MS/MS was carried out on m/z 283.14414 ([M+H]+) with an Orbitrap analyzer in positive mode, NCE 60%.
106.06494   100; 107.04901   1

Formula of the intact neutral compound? C17H18N2O2
Interpreted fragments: 106.06494 C7H8N+
Compound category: Benzenoids > Benzene and substituted derivatives > Diphenylmethanes
In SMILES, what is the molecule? CC(=O)Nc1ccc(Cc2ccc(NC(C)=O)cc2)cc1
Name: 4',4''-Methylenebis(acetanilide)
